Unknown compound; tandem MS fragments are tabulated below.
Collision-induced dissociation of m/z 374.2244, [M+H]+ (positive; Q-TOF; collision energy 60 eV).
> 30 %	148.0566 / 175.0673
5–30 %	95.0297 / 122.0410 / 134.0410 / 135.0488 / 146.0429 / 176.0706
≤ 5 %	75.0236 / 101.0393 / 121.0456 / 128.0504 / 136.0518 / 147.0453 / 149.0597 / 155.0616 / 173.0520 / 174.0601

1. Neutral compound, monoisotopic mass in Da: 373.2166
2. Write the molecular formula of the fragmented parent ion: C21H29FN3O2+
3. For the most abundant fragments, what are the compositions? 175.0673 C10H8FN2+; 174.0601 C10H7FN2+; 146.0429 C9H5FN+; 95.0297 C6H4F+
4. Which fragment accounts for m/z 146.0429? C9H5FN+
5. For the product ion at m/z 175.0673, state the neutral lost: C11H21NO2
6. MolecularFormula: C21H28FN3O2
7. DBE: 9
8. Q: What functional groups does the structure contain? tertiary amine; benzene ring; piperidine; pyrazole; aryl fluoride
9. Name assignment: 1-{[1-(4-fluorophenyl)-1H-pyrazol-3-yl]methyl}-4-[(oxan-2-yl)methoxy]piperidine
10. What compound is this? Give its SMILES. Fc1ccc(-n2ccc(CN3CCC(OCC4CCCCO4)CC3)n2)cc1
